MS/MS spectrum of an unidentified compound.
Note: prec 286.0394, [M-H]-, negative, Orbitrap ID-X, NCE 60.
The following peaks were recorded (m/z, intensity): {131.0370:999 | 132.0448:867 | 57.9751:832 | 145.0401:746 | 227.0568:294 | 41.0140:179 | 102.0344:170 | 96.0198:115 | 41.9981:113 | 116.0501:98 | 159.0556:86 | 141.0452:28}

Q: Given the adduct [M-H]-, what is the neutral mass? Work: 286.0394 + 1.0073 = 287.0467 Da.
Within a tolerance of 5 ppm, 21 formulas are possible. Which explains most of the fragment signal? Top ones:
C7H10ClN9S -0.6 ppm, 84%
C7H9F4N5OS +1.0 ppm, 93%
C9H13ClF3N3S -1.4 ppm, 88%
C12H9N5O2S -3.6 ppm, 100%
Of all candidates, C12H9N5O2S explains the product ions best (-3.6 ppm, RDBE 11).
Diagnostic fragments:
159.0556 C9H7N2O-, loss of C3HN3OS
145.0401 C8H5N2O-, loss of C4H3N3OS
41.9981 CNO-, loss of C11H8N4OS; cyanate
Parts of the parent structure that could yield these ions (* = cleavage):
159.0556 *Cn1ncc2ccccc2c1=O
145.0401 *n1ncc2ccccc2c1=O
It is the C12H9N5O2S compound drawn as O=C(Cn1ncc2ccccc2c1=O)Nc1nncs1.
